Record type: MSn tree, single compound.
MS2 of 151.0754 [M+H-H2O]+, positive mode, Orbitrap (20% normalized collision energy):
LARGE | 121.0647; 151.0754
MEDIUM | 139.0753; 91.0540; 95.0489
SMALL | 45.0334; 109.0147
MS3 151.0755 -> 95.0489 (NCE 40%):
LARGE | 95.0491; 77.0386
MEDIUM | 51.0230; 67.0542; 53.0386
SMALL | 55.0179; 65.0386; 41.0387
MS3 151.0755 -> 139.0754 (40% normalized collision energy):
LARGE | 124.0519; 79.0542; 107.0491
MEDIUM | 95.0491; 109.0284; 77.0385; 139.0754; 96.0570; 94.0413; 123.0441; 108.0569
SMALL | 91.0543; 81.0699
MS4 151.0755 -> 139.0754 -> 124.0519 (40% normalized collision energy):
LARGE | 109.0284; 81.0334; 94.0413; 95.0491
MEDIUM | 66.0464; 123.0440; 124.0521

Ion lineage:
C9H11O2+ -(C3H4O)-> C6H7O+
C9H11O2+ -(C)-> C8H11O2+ -(CH3)-> C7H8O2+
Q: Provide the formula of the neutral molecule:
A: C9H12O3
Q: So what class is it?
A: Benzenoids > Benzene and substituted derivatives > Methoxybenzenes
Q: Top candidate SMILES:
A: c1(OC)cc(OC)ccc1CO
Q: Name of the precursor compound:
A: 2,4-Dimethoxybenzyl alcohol
